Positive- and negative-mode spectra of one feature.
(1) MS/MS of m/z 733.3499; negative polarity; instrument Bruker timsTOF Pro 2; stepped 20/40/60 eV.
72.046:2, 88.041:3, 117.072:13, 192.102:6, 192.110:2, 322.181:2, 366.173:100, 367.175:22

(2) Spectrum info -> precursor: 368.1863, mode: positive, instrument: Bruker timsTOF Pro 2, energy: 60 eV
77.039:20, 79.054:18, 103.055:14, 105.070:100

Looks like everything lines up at 367.1786 from 733.3499 as [2M-H]-; 367.1790 from 368.1863 as [M+H]+ neutral.
1. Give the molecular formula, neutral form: C22H25NO4
2. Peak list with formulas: from the [M+H]+ precursor, 105.070 C8H9+; 103.055 C8H7+; 79.054 C6H7+; 77.039 C6H5+
3. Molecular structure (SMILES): Cc1ccccc1COC(C)C(=O)N1CC(C(=O)O)C(c2ccccc2)C1
4. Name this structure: (3S,4R)-1-{2-[(2-methylphenyl)methoxy]propanoyl}-4-phenylpyrrolidine-3-carboxylic acid
